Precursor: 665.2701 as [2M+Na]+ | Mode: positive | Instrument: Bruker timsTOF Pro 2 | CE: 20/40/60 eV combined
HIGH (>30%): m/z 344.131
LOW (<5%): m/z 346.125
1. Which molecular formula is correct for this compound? C17H23NO3S
2. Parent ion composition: C34H46N2NaO6S2+
3. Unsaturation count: 7
